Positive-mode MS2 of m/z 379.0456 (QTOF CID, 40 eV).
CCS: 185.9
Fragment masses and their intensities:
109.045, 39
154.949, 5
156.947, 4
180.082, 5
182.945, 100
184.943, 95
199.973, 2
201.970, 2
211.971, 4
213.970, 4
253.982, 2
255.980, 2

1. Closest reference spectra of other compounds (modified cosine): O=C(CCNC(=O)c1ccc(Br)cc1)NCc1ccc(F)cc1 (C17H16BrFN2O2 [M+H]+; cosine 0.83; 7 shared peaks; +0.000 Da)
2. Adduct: [M+H]+
3. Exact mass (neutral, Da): 378.0379
4. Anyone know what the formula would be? C17H16BrFN2O2
5. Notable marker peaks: 109.045 = fluorobenzyl
6. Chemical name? 3-[(4-bromophenyl)formamido]-N-[(2-fluorophenyl)methyl]propanamide
7. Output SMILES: O=C(CCNC(=O)c1ccc(Br)cc1)NCc1ccccc1F
